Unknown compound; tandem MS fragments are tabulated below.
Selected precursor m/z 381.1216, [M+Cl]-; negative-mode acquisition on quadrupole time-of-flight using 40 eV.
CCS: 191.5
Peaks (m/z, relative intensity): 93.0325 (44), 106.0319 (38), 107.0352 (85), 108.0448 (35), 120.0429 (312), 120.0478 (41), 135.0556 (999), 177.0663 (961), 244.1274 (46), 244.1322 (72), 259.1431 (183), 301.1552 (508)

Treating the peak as [M+Cl]- leaves a neutral of 381.1216 - 34.9694 = 346.1522 Da.
Of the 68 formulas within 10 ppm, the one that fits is C18H22N2O5 (-1.9 ppm, RDBE 9).
Breaking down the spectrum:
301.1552 C17H21N2O3-, loss of CHClO2
259.1431 C15H19N2O2-, loss of C3H3ClO3
244.1322 C15H18NO2-, loss of C3H4ClNO3
177.0663 C9H9N2O2-, loss of C9H13ClO3
135.0556 C7H7N2O-, loss of C11H15ClO4
108.0448 C6H6NO-, loss of C12H16ClNO4
Possible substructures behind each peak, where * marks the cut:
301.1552 *C1(C(=O)Nc2ccc3c(c2)N(C)C(=O)CO3)C(C)(C)C1(C)C
177.0663 *Nc1ccc2c(c1)N(C)C(=O)CO2
Structure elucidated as CN1C(=O)COc2ccc(NC(=O)C3(C(=O)O)C(C)(C)C3(C)C)cc21; its formula is C18H22N2O5.
